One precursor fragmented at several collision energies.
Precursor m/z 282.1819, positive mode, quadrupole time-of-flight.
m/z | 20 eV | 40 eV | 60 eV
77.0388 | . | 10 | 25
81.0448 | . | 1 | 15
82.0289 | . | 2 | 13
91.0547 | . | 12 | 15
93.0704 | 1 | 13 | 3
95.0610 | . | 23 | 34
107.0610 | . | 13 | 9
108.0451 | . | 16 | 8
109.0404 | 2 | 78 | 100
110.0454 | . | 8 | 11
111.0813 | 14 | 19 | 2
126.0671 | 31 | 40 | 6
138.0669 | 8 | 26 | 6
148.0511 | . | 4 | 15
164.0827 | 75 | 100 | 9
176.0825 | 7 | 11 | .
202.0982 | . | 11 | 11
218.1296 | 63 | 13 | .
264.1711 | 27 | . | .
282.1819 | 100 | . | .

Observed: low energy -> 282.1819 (C14H24N3O3+) base peak; high energy -> 109.0404 (C5H5N2O+) base peak.
adduct: [M+H]+
fragments: 264.1711 C14H22N3O2+, 218.1296 C12H16N3O+, 202.0982 C11H12N3O+, 176.0825 C9H10N3O+, 164.0827 C8H10N3O+, 148.0511 C7H6N3O+, 138.0669 C6H8N3O+, 126.0671 C5H8N3O+
formula: C14H23N3O3
smiles: CCOC1CC(O)(CNc2nccc(OC)n2)C1(C)C
name: 3-ethoxy-1-{[(4-methoxypyrimidin-2-yl)amino]methyl}-2,2-dimethylcyclobutan-1-ol
